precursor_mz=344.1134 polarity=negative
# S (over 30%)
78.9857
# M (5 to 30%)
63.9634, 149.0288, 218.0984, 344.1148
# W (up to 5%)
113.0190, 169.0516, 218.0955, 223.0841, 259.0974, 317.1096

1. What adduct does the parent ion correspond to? [M-H]-
2. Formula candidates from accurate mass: C16H21F2NO3S (-1.0 ppm), C12H17F2N7OS (+6.8 ppm), C16H24FNO2S2 (-7.5 ppm); 68 CHNOPSFCl formulas within 10 ppm
3. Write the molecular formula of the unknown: C16H21F2NO3S
4. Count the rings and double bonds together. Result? 6
5. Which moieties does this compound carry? amide; sulfone; benzene ring; aryl fluoride
6. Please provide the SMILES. CS(=O)(=O)CCC(=O)NC(c1ccc(F)cc1F)C1CCCC1
7. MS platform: Bruker timsTOF Pro 2
8. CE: stepped 20/40/60 eV
9. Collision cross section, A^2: 188.9
